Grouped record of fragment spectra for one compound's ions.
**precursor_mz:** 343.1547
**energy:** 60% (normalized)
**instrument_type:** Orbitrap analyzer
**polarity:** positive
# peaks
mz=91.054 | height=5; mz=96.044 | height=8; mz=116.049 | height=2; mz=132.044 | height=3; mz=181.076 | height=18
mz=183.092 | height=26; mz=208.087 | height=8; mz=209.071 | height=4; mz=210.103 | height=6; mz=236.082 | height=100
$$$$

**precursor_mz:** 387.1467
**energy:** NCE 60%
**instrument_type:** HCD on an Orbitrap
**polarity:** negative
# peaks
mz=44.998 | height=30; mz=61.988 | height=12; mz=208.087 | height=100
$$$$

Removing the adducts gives 342.1474 from 343.1547 as [M+H]+; 342.1485 from 387.1467 as [M+HCOO]-.
Question: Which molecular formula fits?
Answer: C21H18N4O
Question: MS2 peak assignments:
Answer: from the [M+H]+ precursor, 236.082 C14H10N3O+; 210.103 C13H12N3+; 208.087 C13H10N3+; 91.054 C7H7+
Question: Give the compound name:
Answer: 1-BENZYL-3-{2-PHENYLIMIDAZO[1,2-A]PYRIDIN-3-YL}UREA
Question: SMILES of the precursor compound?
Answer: c1cccc(CNC(=O)Nc2c(-c3ccccc3)nc3ccccn23)c1
